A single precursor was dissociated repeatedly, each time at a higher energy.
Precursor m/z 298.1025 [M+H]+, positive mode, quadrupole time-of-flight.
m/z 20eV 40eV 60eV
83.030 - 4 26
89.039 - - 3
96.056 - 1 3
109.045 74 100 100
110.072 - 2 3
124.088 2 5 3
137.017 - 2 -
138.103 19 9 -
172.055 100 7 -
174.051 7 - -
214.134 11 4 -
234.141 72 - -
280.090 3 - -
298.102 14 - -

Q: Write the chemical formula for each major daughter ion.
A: 109.045 C7H6F+
Q: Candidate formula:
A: C13H16FN3O2S
Q: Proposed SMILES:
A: c1(C)c(NS(=O)(=O)Cc2ccc(F)cc2)n[nH]c1CC
